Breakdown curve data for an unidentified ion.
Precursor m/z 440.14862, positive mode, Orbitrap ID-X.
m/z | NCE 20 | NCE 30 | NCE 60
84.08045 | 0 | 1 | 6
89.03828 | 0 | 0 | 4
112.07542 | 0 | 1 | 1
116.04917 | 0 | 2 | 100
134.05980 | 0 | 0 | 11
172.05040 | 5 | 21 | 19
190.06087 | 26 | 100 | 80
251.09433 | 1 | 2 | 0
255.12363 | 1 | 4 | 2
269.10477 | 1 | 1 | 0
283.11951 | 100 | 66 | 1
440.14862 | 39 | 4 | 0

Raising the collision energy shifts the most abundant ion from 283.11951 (C15H15N4O2+) to 116.04917 (C8H6N+).
Question: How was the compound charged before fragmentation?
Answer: [M+H]+
Question: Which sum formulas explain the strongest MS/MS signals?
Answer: 283.11951 C15H15N4O2+; 172.05040 C9H6N3O+; 134.05980 C8H8NO+; 116.04917 C8H6N+
Question: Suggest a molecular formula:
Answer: C22H22ClN5O3
Question: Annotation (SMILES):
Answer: c1(OC)ccc(Cl)cc1NC(=O)C1CCCN(C(=O)c2cc(-c3ccccn3)n[nH]2)C1
Question: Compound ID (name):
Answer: N-(5-CHLORO-2-METHOXYPHENYL)-1-[5-(PYRIDIN-2-YL)-1H-PYRAZOLE-3-CARBONYL]PIPERIDINE-3-CARBOXAMIDE
